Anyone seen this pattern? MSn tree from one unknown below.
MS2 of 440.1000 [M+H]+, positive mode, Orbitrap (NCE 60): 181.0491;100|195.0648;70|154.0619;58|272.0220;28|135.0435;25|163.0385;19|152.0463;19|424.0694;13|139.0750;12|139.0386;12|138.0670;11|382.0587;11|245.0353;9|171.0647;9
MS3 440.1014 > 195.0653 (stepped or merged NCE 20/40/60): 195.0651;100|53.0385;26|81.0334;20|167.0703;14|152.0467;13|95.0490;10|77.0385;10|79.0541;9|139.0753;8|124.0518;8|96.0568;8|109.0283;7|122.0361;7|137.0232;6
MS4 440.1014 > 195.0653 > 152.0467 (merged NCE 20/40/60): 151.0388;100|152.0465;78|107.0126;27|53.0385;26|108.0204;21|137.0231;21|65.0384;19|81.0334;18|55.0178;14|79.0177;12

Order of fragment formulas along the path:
C22H19ClN3O5+ -(C12H8ClN3O)-> C10H11O4+ -(C2H3O)-> C8H8O3+
Assigned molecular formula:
C22H18ClN3O5
Resolved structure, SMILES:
COc1cc(C(=O)Nc2ccc(Cl)c(-c3nc4ncccc4o3)c2)cc(OC)c1OC
